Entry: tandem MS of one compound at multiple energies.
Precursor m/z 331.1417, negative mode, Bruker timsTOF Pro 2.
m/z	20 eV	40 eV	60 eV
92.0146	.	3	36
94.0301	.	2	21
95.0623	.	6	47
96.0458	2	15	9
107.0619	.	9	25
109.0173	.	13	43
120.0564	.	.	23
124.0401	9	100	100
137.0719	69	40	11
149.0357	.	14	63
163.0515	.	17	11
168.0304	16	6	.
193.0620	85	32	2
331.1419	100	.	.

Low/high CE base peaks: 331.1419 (C16H19N4O4-) / 124.0401 (C6H6NO2-).
Adduct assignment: [M-H]-. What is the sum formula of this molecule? C16H20N4O4. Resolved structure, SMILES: COC(=O)c1ccc(C(=O)N2CCOCC2c2c(C)n[nH]c2C)[nH]1.
